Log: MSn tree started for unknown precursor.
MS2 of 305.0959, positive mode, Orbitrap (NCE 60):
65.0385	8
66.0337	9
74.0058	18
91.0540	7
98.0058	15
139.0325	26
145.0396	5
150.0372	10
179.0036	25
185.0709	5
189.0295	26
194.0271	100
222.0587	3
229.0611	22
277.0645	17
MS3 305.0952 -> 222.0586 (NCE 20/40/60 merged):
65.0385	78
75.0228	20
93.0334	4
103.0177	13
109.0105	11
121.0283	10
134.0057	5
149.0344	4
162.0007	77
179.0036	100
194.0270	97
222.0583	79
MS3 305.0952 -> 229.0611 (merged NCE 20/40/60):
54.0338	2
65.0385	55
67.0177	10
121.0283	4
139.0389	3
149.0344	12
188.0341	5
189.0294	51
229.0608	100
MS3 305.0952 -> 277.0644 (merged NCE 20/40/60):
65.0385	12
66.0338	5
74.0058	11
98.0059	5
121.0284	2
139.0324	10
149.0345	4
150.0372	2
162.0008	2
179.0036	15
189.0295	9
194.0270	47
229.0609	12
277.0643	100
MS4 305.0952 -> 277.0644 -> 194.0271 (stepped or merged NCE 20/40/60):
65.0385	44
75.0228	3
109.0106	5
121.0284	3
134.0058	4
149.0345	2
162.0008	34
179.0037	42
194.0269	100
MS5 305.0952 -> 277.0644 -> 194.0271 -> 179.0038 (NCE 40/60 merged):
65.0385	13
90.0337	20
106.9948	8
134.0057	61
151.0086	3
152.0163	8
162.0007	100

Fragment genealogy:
C15H17N2O3S+ -(C3H8S)-> C12H9N2O3+
C15H17N2O3S+ -(C2H4)-> C13H13N2O3S+
What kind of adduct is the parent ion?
[M+H]+
Proposed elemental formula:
C15H16N2O3S
Identify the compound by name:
ethyl 4-(6-methyl-2-methylsulfanylpyrimidin-4-yl)oxybenzoate
Write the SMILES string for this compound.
CCOC(=O)c1ccc(Oc2cc(C)nc(SC)n2)cc1
